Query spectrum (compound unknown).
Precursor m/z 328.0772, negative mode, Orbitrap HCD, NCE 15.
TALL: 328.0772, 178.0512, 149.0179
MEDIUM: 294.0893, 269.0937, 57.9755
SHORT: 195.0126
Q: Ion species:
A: [M-H]-
Q: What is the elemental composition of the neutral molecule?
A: C16H15N3O3S
Q: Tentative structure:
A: O=C(OC)c1cccc(C(=O)NC(=S)NCc2cccnc2)c1
